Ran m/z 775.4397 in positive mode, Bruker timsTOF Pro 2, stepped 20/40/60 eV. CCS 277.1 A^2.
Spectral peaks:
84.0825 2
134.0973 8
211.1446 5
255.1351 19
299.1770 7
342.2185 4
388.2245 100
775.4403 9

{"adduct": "[2M+H]+", "formula": "C21H29N3O4", "name": "2-({1-[1-(2,3-dimethylphenyl)-5-oxopyrrolidine-3-carbonyl]piperidin-4-yl}(methyl)amino)acetic acid", "smiles": "Cc1cccc(N2CC(C(=O)N3CCC(N(C)CC(=O)O)CC3)CC2=O)c1C"}
